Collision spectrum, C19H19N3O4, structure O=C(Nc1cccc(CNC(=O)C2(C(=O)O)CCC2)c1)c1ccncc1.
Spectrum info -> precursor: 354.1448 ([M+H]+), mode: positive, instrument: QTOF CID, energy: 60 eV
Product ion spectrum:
183.069 100 C12H9NO+
106.029 92 C6H4NO+
211.087 37 C13H11N2O+
167.073 35 C12H9N+
156.082 34 C11H10N+
78.034 32 C5H4N+
182.061 31 C12H8NO+
184.076 28 C12H10NO+
132.044 18 C8H6NO+
168.069 16 C11H8N2+
154.066 13
166.066 11 C12H8N+
107.049 11
182.084 10 C12H10N2+
210.081 10 C13H10N2O+
193.079 8 C13H9N2+
CCS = 175.4
